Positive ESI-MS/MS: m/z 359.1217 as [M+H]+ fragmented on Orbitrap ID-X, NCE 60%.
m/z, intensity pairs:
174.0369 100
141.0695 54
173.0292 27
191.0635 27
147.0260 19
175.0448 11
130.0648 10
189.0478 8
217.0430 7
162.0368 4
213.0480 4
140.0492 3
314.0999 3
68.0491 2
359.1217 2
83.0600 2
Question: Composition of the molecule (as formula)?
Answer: C22H18N2OS
Question: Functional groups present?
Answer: amide, benzene ring, pyridine, thiophene
Question: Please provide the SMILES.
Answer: O=C(Cc1cccc2ccccc12)NCc1cncc(-c2ccsc2)c1
